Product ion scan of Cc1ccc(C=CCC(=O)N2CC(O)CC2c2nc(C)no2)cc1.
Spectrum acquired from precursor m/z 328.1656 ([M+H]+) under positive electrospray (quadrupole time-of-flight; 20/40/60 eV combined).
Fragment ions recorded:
big peaks: 86.061 91.055 116.062 131.086 170.093 328.167
mid-size peaks: 68.050 115.055 129.070 141.071 144.057 159.081 244.133
small peaks: 105.070
